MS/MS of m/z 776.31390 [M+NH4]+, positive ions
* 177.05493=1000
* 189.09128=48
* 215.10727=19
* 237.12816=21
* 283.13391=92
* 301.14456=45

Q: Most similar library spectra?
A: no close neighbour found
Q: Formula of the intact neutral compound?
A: C38H46O16
Q: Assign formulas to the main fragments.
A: 283.13391 C18H19O3+; 189.09128 C12H13O2+; 177.05493 C10H9O3+
Q: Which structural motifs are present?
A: ester; lactone; alcohol; methoxy; glycoside; benzene ring; furan
Q: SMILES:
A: COc1cc(C=CC(=O)OC2CC(OC(C)=O)C(OC(C)=O)C3C2CCC2C(=O)OC(c4ccoc4)CC23C)ccc1OC1OC(CO)C(O)C(O)C1O
Q: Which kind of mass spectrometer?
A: Orbitrap ID-X
Q: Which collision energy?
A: 20% (normalized)
